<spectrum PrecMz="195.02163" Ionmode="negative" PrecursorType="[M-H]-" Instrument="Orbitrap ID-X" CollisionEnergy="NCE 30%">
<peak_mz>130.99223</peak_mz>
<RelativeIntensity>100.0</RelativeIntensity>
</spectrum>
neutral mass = 196.0291
formula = C10H9ClO2
precursor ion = C10H8ClO2-
